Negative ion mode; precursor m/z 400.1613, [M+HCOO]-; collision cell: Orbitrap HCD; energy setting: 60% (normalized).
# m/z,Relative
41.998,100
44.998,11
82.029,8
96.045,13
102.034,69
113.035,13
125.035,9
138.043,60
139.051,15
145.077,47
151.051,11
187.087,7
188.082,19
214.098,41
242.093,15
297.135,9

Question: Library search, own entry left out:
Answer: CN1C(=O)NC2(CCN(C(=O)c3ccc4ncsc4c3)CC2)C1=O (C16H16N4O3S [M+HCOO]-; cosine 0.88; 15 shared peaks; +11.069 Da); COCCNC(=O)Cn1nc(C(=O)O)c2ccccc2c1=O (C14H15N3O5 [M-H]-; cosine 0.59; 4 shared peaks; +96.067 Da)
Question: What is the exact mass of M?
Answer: 355.1644
Question: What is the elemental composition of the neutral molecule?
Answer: C18H21N5O3
Question: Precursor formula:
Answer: C19H22N5O5-
Question: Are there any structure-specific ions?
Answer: 41.998 = cyanate
Question: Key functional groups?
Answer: amide; imide; aniline nitrogen; nitrile; urea; benzene ring; piperidine
Question: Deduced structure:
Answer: CN1C(=O)NC2(CCN(C(=O)c3cc(C#N)cc(N(C)C)c3)CC2)C1=O
